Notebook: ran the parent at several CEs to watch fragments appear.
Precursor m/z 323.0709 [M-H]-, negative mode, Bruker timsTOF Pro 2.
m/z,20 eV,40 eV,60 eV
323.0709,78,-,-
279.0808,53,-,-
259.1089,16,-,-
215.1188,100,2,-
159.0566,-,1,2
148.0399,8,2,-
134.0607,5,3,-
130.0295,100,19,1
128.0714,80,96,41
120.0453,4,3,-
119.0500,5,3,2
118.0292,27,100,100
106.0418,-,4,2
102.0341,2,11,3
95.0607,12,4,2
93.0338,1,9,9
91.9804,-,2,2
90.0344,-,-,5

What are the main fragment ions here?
279.0808 C13H15N2O3S-; 130.0295 C8H4NO-; 128.0714 C6H10NO2-; 118.0292 C7H4NO-; 102.0341 C7H4N-
Suggest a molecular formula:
C14H16N2O5S
Structural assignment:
CC1CN(S(=O)(=O)Cc2noc3ccccc23)CC1C(=O)O
